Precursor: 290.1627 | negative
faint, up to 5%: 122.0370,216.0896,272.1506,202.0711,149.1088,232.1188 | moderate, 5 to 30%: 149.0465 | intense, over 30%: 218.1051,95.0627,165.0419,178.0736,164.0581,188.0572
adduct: [M-H]-
formula: C14H21N5O2
smiles: CCC1CN(c2nc3c(cnn3C)c(=O)[nH]2)C(CC)CO1
name: 6-(2,5-diethylmorpholin-4-yl)-1-methyl-1H,4H,5H-pyrazolo[3,4-d]pyrimidin-4-one
instrument: Bruker timsTOF Pro 2
collision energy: 40 eV
ccs: 174.9
